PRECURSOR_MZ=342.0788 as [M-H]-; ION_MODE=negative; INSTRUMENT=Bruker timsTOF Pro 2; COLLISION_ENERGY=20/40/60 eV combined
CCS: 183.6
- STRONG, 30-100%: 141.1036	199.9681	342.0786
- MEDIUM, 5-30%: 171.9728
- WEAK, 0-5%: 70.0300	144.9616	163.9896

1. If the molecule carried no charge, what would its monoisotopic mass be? 343.0854
2. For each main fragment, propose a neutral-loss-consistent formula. 199.9681 C8H4Cl2NO-, 171.9728 C7H4Cl2N-, 144.9616 C6H3Cl2-, 141.1036 C7H13N2O-
3. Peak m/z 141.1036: C7H13N2O-
4. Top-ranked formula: C15H19Cl2N3O2
5. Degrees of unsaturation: 7
6. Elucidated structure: CC(C)N1CCN(C(=O)NCc2ccc(Cl)c(Cl)c2)CC1=O
